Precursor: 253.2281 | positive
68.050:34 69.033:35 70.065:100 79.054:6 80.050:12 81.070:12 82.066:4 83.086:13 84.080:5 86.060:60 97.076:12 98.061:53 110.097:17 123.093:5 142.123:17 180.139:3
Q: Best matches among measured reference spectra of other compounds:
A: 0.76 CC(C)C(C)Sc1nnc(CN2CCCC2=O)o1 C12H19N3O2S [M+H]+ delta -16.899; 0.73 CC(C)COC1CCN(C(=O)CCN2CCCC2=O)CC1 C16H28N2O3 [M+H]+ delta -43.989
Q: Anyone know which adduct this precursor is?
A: [M+H]+
Q: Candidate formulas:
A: C15H28N2O (+2.6 ppm), C8H25FN8 (+8.7 ppm)
Q: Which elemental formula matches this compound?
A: C15H28N2O
Q: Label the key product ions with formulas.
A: 98.061 C5H8NO+; 86.060 C4H8NO+; 70.065 C4H8N+; 69.033 C4H5O+; 68.050 C4H6N+
Q: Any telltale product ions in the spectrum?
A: 70.065 = pyrrolinium (proline/pyrrolidine immonium)
Q: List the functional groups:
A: amide; tertiary amine; pyrrolidine
Q: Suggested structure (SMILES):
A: CC(C)CNC(=O)C1CCN(C2CCCCC2)C1
Q: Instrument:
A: Bruker timsTOF Pro 2
Q: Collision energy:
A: 60 eV
Q: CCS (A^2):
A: 166.7
